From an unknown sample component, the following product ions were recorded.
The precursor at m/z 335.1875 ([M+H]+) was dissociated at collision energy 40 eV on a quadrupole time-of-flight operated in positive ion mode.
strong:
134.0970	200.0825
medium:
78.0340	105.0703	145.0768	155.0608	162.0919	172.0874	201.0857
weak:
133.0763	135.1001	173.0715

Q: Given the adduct [M+H]+, what is the neutral mass? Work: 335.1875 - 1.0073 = 334.1802 Da.
Mass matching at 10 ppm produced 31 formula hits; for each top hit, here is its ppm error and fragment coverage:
C17H23FN4O2 -0.8 ppm, 92%
C20H22N4O +2.6 ppm, 92%
C17H26N4OS -7.5 ppm, 92%
Coverage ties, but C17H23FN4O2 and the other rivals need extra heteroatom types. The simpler C20H22N4O is right (+2.6 ppm; RDBE 12).
Observed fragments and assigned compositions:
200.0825 C11H10N3O+, loss of C9H13N
172.0874 C10H10N3+, loss of C10H13NO
162.0919 C10H12NO+, loss of C10H11N3
155.0608 C10H7N2+, loss of C10H16N2O
134.0970 C9H12N+, loss of C11H11N3O
Substructure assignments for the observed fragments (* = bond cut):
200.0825 *C(=O)c1cnn(-c2ccccn2)c1CC
172.0874 *c1cnn(-c2ccccn2)c1CC
162.0919 *C(=O)N(C)c1ccc(C)cc1C
134.0970 *N(C)c1ccc(C)cc1C
Confirmed: CCc1c(C(=O)N(C)c2ccc(C)cc2C)cnn1-c1ccccn1 (C20H22N4O).
